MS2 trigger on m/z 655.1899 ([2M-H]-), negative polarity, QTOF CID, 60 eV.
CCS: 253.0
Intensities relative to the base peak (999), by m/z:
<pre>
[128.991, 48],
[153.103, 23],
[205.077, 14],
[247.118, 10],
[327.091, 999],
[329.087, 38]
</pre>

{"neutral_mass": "328.0990", "formula": "C15H18ClFN2O3", "rdbe": "7", "smiles": "O=C(O)CCCN1CCN(C(=O)c2ccc(F)cc2Cl)CC1"}
